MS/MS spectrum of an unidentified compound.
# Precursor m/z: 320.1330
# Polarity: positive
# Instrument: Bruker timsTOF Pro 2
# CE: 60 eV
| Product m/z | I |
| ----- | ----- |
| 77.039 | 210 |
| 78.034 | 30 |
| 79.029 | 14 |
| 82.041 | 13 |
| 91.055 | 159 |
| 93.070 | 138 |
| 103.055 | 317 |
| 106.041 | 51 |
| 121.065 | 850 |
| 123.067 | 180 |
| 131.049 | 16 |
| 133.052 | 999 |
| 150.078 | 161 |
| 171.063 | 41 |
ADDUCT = [M+H]+
NEUTRAL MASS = 319.1245
PRECURSOR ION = C15H16F2N5O+
FRAGMENTS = 121.065 C8H9O+; 93.070 C7H9+; 77.039 C6H5+
DIAGNOSTIC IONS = 77.039 = phenyl
FORMULA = C15H15F2N5O
RDBE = 10
GROUPS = aniline nitrogen; benzene ring; pyrazole; pyrimidine
SMILES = c1cc(C(C)Nc2ncnc3nn(C)cc23)ccc1OC(F)F
